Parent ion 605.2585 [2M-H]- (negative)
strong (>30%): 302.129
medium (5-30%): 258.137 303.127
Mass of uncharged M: 303.1331. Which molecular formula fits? C14H17N5O3. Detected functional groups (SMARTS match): carboxylic acid; amide; pyrazole. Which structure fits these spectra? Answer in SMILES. C1CCC(n2ccc(C(=O)Nc3cnn(CC(=O)O)c3)n2)C1. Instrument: Bruker timsTOF Pro 2. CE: 20 eV. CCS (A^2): 241.6.
